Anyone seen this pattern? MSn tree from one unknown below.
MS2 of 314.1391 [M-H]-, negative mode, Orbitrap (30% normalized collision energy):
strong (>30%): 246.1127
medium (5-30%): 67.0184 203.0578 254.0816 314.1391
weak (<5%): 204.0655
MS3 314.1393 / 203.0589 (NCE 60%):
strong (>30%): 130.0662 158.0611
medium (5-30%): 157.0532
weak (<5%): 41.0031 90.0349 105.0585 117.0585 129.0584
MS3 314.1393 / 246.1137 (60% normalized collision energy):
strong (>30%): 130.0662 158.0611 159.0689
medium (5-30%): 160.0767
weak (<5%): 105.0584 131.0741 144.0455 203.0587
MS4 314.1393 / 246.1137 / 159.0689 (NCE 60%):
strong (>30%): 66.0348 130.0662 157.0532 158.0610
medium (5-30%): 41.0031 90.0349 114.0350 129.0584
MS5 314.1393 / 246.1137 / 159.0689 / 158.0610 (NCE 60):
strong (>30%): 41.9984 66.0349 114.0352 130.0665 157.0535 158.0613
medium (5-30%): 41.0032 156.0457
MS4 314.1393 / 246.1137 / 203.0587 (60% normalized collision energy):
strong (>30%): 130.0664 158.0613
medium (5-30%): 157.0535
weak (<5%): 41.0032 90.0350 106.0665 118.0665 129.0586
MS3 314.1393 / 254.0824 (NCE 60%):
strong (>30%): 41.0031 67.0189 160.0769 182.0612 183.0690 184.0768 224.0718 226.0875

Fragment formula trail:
C18H20NO4-, minus C7H11O gives C11H9NO3-
C18H20NO4-, minus C4H4O gives C14H16NO3-, minus C4H7O2 gives C10H9NO-, minus H gives C10H8NO-
C18H20NO4-, minus C4H4O gives C14H16NO3-, minus C3H7 gives C11H9NO3-
C18H20NO4-, minus C3H8O gives C15H12NO3-
Anyone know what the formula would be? C18H21NO4
Suggested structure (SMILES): CC1=C(C(=O)OC(C)C)C(c2ccco2)C2=C(CCCC2=O)N1
